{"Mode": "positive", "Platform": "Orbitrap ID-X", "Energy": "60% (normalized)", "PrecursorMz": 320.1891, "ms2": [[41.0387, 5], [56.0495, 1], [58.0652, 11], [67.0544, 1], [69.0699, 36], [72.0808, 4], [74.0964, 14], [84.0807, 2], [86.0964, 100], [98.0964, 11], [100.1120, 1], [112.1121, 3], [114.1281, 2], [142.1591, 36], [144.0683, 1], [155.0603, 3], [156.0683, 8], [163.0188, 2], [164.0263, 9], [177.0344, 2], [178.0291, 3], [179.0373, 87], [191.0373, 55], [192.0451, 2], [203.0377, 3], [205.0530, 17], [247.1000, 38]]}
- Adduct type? [M+H]+
- Computed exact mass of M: 319.1815
- Candidate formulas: C18H26ClN3 (+0.9 ppm), C16H25N5S (-3.9 ppm), C17H31Cl2N (-4.8 ppm); 11 CHNOPSFCl formulas within 5 ppm
- What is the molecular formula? C18H26ClN3
- Can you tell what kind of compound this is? Aminoquinolines and derivatives
- Which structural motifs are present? tertiary amine; benzene ring; pyridine; aryl chloride
- Structure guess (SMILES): CCN(CC)CCCC(C)Nc1ccnc2cc(Cl)ccc12
- Give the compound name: Chloroquine
